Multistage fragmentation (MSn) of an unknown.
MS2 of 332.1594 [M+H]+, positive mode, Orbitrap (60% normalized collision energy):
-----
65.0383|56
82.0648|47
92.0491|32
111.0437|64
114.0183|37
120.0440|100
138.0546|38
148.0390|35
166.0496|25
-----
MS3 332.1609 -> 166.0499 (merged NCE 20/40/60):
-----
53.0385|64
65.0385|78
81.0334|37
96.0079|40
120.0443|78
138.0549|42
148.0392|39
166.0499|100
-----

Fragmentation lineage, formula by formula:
C17H22N3O4+ -(C9H14N2O)-> C8H8NO3+
1. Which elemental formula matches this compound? C17H21N3O4
2. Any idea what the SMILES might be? CC(C)Oc1cc(CNC(=O)c2ncoc2C2CCCO2)ccn1
